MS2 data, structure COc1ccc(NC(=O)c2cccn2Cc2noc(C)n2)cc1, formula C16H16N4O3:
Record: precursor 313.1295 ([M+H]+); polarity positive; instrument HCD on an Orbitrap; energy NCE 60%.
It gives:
**low [below 5%]** 162.0659 [C8H8N3O+] / 134.0233 [C7H4NO2+] / 106.0284 [C6H4NO+]
**mid [5-30%]** 122.0596 [C7H8NO+] / 105.0443 [C6H5N2+] / 80.0491 [C5H6N+]
**high [above 30% of base peak]** 69.0444 [C3H5N2+]
